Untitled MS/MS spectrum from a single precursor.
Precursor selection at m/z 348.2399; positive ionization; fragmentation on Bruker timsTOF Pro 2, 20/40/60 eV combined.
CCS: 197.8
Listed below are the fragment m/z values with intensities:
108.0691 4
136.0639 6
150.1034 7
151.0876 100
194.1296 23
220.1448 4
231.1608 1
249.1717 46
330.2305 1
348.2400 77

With [M+H]+ as the ion type, we get M = 348.2399 - 1.0073 = 347.2326.
Got 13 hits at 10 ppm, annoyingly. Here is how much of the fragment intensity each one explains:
C18H29N5O2 +1.4 ppm, 100%
C15H30FN5O3 -1.9 ppm, 98%
C16H34N3O3P -3.3 ppm, 82%
C13H30ClN9 +3.9 ppm, 95%
Fragment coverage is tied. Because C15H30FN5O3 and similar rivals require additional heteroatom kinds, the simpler C18H29N5O2 is chosen (+1.4 ppm; RDBE 7).
Can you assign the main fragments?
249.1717 C13H21N4O+, loss of C5H9NO
220.1448 C12H18N3O+, loss of C6H12N2O
194.1296 C10H16N3O+, loss of C8H14N2O
151.0876 C8H11N2O+, loss of C10H19N3O
150.1034 C8H12N3+, loss of C10H18N2O2
108.0691 C6H8N2+, loss of C12H22N3O2
Proposed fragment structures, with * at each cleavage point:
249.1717 *CN1CCN(C(=O)c2cc(C(C)C)n(C)n2)CC1
220.1448 *CCN(CC*)C(=O)c1cc(C(C)C)n(C)n1
194.1296 *N1CCN(CC(=O)N2CCCC2)CC1
151.0876 *C(=O)c1cc(C(C)C)n(C)n1
So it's Cn1nc(C(=O)N2CCN(CC(=O)N3CCCC3)CC2)cc1C(C)C, which fits C18H29N5O2.
Heads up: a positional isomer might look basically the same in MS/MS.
